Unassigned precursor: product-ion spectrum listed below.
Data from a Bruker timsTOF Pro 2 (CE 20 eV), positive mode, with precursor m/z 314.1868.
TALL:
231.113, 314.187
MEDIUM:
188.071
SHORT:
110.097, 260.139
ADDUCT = [M+H]+
NEUTRAL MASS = 313.1790
FORMULA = C18H23N3O2
SMILES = CC(=O)N1CCc2cc(C(=O)NCCN3CC=CCC3)ccc21
NAME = 1-acetyl-N-[2-(1,2,3,6-tetrahydropyridin-1-yl)ethyl]-2,3-dihydro-1H-indole-5-carboxamide
